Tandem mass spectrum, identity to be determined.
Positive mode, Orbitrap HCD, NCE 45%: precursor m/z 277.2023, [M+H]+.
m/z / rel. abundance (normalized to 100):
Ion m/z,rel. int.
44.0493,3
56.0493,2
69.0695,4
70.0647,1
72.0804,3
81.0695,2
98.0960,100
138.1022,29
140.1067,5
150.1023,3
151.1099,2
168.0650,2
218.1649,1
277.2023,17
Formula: C15H24N4O
Report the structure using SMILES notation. CCc1nc(C)cc(NCC2CCN(C(C)=O)CC2)n1
